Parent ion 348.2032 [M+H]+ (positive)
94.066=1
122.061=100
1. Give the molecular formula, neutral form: C17H25N5O3
2. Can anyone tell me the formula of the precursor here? C17H26N5O3+
3. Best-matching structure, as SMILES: Cc1c(C(=O)NCC2CC(c3nn(C)c(=O)n3C)CC2O)ccn1C
4. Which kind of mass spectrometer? Bruker timsTOF Pro 2
5. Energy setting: 40 eV
6. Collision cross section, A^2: 192.3
